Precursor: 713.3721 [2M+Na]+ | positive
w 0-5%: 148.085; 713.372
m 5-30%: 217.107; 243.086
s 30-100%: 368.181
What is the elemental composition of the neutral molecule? C16H23N7O2
Major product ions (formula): 368.181 C16H23N7NaO2+; 243.086 C10H12N4NaO2+; 217.107 C11H13N4O+
Predicted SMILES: c1(NC(=O)NC2CCCN(c3ccn(C)n3)C2=O)ccn(C(C)C)n1
Compound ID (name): 1-[1-(1-methyl-1H-pyrazol-3-yl)-2-oxopiperidin-3-yl]-3-[1-(propan-2-yl)-1H-pyrazol-3-yl]urea
Instrument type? Bruker timsTOF Pro 2
Collision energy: 20/40/60 eV combined
CCS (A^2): 257.5
